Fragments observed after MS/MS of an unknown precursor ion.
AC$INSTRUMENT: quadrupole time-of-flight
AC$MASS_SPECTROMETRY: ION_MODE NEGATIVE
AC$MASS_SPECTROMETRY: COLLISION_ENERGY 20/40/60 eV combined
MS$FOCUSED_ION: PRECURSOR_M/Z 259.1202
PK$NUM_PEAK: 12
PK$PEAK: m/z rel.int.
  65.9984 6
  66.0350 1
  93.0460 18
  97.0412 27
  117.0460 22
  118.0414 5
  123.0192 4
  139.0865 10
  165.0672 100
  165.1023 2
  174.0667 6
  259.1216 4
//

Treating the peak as [M-H]- leaves a neutral of 259.1202 + 1.0073 = 260.1275 Da.
Within 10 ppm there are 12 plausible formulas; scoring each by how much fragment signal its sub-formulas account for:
C13H16N4O2 +0.6 ppm, 100%
C10H17FN4O3 -3.8 ppm, 84%
C11H21N2O3P -5.8 ppm, 86%
Fragment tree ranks C13H16N4O2 first (+0.6 ppm, RDBE 8).
Sub-formulas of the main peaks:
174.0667 C9H8N3O-, loss of C4H7NO
117.0460 C7H5N2-, loss of C6H10N2O2
97.0412 C4H5N2O-, loss of C9H10N2O
ID: CC(C)NC(=O)CNc1cc(=O)n2ccccc2n1  FORMULA: C13H16N4O2
